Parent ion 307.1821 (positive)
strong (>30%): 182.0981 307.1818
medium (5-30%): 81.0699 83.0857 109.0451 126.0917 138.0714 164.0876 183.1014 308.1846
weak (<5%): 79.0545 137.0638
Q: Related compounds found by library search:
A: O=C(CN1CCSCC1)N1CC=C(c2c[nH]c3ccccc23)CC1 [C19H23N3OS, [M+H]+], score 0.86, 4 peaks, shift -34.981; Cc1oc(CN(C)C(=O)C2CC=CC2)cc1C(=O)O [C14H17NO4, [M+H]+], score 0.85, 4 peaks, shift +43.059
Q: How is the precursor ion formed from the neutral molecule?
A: [M+H]+
Q: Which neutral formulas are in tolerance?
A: C10H23FN8S (-0.7 ppm), C17H23FN2O2 (+1.5 ppm), C7H21F3N8O2 (+2.8 ppm), C15H28FO3P (-3.9 ppm), C12H26N4O3S (+7.4 ppm); 17 CHNOPSFCl formulas within 10 ppm
Q: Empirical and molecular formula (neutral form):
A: C17H23FN2O2
Q: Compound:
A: 3-[2-(2-fluorophenyl)morpholine-4-carbonyl]cyclohexan-1-amine
Q: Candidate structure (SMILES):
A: NC1CCCC(C(=O)N2CCOC(c3ccccc3F)C2)C1
Q: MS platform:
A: Bruker timsTOF Pro 2
Q: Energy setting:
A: stepped 20/40/60 eV
Q: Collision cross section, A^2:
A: 175.0
